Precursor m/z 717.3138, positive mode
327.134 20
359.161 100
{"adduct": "[2M+H]+", "formula": "C19H22N2O5", "smiles": "COCc1ccc(C(=O)Nc2cccc(OCC(=O)N3CCCC3)c2)o1", "instrument": "Bruker timsTOF Pro 2", "collision_energy": "20 eV", "ccs": "254.6"}
